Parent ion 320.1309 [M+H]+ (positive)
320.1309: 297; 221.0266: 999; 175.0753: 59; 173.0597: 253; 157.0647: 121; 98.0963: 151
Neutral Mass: 319.1242
Formula: C17H21NO3S
Groups: methoxy; sulfonamide; benzene ring; piperidine
Smiles: COc1ccc(S(=O)(=O)N2CCCC(C)C2)c2ccccc12
Instrument: Orbitrap ID-X
Collision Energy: NCE 20%
